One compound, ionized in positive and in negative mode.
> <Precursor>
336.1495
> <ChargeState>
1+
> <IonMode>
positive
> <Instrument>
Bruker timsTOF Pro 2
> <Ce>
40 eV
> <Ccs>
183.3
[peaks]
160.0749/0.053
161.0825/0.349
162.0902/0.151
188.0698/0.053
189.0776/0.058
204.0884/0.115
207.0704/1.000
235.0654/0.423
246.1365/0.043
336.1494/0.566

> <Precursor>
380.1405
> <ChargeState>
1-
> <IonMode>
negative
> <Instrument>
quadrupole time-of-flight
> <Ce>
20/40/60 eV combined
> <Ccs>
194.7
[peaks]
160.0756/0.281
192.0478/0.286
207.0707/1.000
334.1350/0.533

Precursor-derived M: 335.1422 from 336.1495 as [M+H]+, 335.1423 from 380.1405 as [M+HCOO]-.
Question: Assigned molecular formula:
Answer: C15H21N5O2S
Question: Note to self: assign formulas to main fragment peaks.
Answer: from the [M+HCOO]- precursor, 334.1350 C15H20N5O2S-; 207.0707 C9H11N4S-
Question: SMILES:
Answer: CSc1nc2nc(C)c(CC(=O)NCC3CCCO3)c(C)n2n1
